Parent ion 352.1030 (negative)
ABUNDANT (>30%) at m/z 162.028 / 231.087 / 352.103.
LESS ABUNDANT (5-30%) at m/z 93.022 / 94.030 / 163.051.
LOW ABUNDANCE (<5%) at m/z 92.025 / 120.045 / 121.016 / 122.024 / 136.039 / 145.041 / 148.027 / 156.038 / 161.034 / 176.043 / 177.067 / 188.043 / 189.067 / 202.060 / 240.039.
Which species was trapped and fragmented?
[M-H]-
Possible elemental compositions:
C15H14F3N5O2 (+0.9 ppm), C21H12FN5 (+7.4 ppm), C11H21Cl2N7O2 (-8.8 ppm), C13H24Cl2F3NO2 (-9.5 ppm); 83 CHNOPSFCl formulas within 10 ppm
Based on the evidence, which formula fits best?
C15H14F3N5O2
Main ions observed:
231.087 C9H10F3N4-; 188.043 C7H5F3N3-; 163.051 C8H7N2O2-; 162.028 C5H3F3N3-; 94.030 C5H4NO-
Name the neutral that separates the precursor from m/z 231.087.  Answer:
C6H3NO2
Compound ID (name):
5-{4-[4-(trifluoromethyl)pyrimidin-2-yl]piperazine-1-carbonyl}-1,2-dihydropyridin-2-one
Any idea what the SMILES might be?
FC(F)(F)c1ccnc(N2CCN(C(=O)c3ccc(=O)[nH]c3)CC2)n1
Instrument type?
Bruker timsTOF Pro 2
Collision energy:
40 eV
CCS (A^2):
186.7
